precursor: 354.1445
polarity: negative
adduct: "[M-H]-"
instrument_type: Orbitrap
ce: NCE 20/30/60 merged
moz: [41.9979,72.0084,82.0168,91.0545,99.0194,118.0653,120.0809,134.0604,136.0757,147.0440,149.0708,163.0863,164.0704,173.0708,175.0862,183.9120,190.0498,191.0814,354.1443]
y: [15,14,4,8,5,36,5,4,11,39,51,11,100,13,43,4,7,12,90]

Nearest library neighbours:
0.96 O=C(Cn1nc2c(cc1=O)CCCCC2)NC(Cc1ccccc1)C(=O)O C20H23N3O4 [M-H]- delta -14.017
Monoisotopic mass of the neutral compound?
355.1532
What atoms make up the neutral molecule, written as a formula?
C19H21N3O4
Precursor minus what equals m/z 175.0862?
C9H9NO3
Which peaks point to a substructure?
41.9979 = cyanate
Write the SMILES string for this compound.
c1c2c(nn(CC(=O)NC(Cc3ccccc3)C(=O)O)c1=O)CCCC2
